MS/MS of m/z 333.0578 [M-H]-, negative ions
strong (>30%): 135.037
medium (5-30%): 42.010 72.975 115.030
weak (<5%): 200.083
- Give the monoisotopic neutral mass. 334.0648
- Molecular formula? C13H11FN6O2S
- Major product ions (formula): 72.975 C2HOS-
- SMILES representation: Cc1cc(NC(=O)CSc2nnnn2-c2ccccc2F)no1
- Instrument: Orbitrap ID-X
- Which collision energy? NCE 60%
